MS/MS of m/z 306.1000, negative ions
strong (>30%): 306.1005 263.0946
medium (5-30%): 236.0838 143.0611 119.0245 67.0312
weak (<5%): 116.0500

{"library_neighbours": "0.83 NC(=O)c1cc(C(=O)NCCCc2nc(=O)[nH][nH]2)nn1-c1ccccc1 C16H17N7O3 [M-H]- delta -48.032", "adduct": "[M-H]-", "neutral_mass": "307.1069", "candidate_formulas": "C9H18F4N3O2P (0.0 ppm), C8H15ClFN9O (+0.2 ppm), C16H13N5O2 (+1.1 ppm), C12H22Cl2F3N (-2.8 ppm), C9H18N5O5P (+8.9 ppm); 40 CHNOPSFCl formulas within 10 ppm", "formula": "C16H13N5O2", "fragments": "263.0946 C15H11N4O-, 143.0611 C9H7N2-, 119.0245 C6H3N2O-, 67.0312 C3H3N2-", "smiles": "NC(=O)c1cccc(NC(=O)c2cccc(-n3cccn3)c2)n1", "name": "6-[3-(1H-pyrazol-1-yl)benzamido]pyridine-2-carboxamide", "instrument": "Bruker timsTOF Pro 2", "collision_energy": "20/40/60 eV combined", "ccs": "176.0"}
